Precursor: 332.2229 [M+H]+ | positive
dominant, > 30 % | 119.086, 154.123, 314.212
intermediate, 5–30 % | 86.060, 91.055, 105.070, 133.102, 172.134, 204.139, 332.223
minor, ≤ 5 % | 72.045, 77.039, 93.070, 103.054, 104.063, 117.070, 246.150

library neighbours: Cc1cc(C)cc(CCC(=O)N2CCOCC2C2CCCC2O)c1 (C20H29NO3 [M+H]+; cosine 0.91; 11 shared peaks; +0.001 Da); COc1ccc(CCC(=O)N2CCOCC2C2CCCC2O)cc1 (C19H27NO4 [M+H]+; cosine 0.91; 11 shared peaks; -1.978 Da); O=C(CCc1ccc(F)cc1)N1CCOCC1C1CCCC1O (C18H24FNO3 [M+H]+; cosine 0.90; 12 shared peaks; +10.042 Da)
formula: C20H29NO3
fragments: 314.212 C20H28NO2+; 154.123 C9H16NO+; 119.086 C9H11+
diagnostic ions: 91.055 = benzyl/tropylium
rdbe: 7
groups: amide; alcohol; benzene ring; morpholine
smiles: CCc1ccc(CCC(=O)N2CCOCC2C2CCCC2O)cc1
name: 3-(4-ethylphenyl)-1-[3-(2-hydroxycyclopentyl)morpholin-4-yl]propan-1-one
instrument: Bruker timsTOF Pro 2
collision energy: 20/40/60 eV combined
